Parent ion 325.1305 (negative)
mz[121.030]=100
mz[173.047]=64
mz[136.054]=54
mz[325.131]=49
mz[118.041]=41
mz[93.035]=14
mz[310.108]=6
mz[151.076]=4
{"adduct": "[M-H]-", "formula": "C17H18N4O3", "fragments": "310.108 C16H14N4O3-, 173.047 C8H5N4O-, 151.076 C9H11O2-, 121.030 C7H5O2-, 118.041 C6H4N3-, 93.035 C6H5O-", "smiles": "COc1ccc(CC(=O)NCc2nnc3ccccn23)cc1OC", "instrument": "Bruker timsTOF Pro 2", "collision_energy": "20/40/60 eV combined", "ccs": "174.6"}
